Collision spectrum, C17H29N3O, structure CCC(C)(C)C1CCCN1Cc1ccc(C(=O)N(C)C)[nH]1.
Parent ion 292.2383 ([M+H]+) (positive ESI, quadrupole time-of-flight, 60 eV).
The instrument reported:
Product m/z, rel. int. (%)
69.0704, 6
78.0339, 100
80.0498, 12
83.0862, 4
106.0292, 97
108.0455, 5
151.0868, 5
Collision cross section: 175.4
